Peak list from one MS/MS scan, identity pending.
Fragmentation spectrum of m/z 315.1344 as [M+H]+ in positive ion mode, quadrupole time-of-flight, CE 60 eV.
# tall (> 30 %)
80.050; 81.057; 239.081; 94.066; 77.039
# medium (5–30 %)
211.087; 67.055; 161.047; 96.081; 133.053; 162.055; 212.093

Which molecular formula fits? C17H18N2O4. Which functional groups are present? carboxylic acid; phenol; methoxy; benzene ring; pyrimidine. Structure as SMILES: COc1ccc(C=Cc2ncc(C(=O)O)c(C(C)C)n2)cc1O.
